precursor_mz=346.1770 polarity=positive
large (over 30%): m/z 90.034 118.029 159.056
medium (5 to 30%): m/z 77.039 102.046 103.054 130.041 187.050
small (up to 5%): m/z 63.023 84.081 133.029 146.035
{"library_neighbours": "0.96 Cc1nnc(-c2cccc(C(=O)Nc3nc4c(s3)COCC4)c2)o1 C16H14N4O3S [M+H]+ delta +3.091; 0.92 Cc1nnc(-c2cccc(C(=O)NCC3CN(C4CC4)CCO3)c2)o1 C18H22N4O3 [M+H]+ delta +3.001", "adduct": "[M+H]+", "neutral_mass": "345.1689", "candidate_formulas": "C15H24FN3O5 (-0.8 ppm), C18H23N3O4 (+2.5 ppm), C18H23F4NO (-5.4 ppm); 48 CHNOPSFCl formulas within 10 ppm", "formula": "C18H23N3O4", "precursor_ion": "C18H24N3O4+", "fragments": "159.056 C9H7N2O+; 118.029 C7H4NO+; 90.034 C6H4N+", "smiles": "COCC1CN(C(=O)c2cccc(-c3nnc(C)o3)c2)CC(C)(C)O1", "instrument": "Bruker timsTOF Pro 2", "collision_energy": "60 eV", "ccs": "185.3"}
